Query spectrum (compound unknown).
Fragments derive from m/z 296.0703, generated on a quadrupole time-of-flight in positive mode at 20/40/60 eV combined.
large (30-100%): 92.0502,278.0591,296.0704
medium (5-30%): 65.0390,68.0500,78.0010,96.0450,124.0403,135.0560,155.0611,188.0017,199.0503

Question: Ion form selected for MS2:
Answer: [M+H]+
Question: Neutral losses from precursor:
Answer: H2O (water) to 278.0591
Question: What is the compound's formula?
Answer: C12H13N3O4S
Question: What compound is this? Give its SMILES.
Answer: C(=O)(NCc1ccccn1)c1ccc(S(=O)(=O)NC)o1
